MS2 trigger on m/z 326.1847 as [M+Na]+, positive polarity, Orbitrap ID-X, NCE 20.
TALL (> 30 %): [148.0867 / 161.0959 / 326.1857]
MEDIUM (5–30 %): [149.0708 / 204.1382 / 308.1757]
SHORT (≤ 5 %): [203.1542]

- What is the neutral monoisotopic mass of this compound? 303.1947
- Which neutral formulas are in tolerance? C10H25N9S (+0.4 ppm), C14H26FN3O3 (-1.1 ppm), C17H25N3O2 (+2.6 ppm); 5 CHNOPSFCl formulas within 5 ppm
- What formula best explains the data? C17H25N3O2
